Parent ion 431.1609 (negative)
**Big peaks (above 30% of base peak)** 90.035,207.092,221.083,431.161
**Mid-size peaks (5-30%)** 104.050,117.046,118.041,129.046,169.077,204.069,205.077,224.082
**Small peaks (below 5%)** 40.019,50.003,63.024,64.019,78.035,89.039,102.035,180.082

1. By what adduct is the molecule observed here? [M-H]-
2. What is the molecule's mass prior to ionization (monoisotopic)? 432.1699
3. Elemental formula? C26H20N6O
4. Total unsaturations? 20
5. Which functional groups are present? amide, benzene ring, pyridine
6. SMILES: c1cc(NC(=O)Cn2nnc(-c3ccncc3)c2-c2ccccc2)ncc1-c1ccccc1
7. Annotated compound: IWP-O1
8. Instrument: Orbitrap ID-X, MSn scans merged into one pseudo-MS2
9. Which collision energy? merged NCE 20/30/40/60
